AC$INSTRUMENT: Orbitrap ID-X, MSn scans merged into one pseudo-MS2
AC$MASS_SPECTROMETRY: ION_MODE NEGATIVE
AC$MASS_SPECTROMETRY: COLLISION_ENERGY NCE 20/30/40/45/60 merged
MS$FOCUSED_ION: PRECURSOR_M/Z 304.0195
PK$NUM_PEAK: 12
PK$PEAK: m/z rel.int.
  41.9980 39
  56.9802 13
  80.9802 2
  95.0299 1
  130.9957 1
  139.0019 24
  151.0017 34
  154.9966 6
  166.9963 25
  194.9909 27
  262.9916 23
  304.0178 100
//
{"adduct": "[M-H]-", "formula": "C13H8FN3O3S", "smiles": "Cc1nnc2sc(=C(O)c3ccc(F)cc3)c(=O)n2c1=O"}
